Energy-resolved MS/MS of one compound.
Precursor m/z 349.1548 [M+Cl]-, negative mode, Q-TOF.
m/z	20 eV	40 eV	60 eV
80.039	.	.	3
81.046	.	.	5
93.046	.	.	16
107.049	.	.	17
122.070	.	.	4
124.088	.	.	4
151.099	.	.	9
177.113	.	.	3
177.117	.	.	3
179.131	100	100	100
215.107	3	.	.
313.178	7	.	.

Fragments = 179.131 C9H15N4-; 93.046 C5H5N2-
Formula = C16H22N6O
Smiles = CCN1CCN(C(=O)Nc2cncc(C)c2)CC1c1ncc[nH]1
